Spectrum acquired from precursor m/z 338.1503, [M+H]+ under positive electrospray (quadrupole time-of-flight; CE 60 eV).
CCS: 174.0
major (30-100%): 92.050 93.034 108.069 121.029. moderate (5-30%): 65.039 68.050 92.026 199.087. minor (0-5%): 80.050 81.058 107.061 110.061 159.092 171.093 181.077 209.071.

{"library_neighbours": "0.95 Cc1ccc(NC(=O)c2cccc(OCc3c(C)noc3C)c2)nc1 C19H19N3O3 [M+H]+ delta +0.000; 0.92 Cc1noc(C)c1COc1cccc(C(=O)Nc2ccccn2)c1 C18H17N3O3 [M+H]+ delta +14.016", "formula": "C19H19N3O3", "fragments": "121.029 C7H5O2+; 93.034 C6H5O+; 92.050 C6H6N+", "groups": "amide; benzene ring; pyridine", "smiles": "Cc1cccnc1NC(=O)c1cccc(OCc2c(C)noc2C)c1"}
